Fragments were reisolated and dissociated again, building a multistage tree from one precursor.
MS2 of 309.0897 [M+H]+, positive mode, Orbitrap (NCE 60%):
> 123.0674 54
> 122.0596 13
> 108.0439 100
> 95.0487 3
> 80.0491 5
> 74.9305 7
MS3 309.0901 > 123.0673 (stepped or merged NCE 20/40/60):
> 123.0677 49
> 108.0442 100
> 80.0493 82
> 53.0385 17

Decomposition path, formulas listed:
C14H17N2O4S+ -(C7H8NO3S)-> C7H9NO+
Anyone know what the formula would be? C14H16N2O4S. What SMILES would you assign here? COc1ccc(NS(=O)(=O)c2cc(N)ccc2OC)cc1.
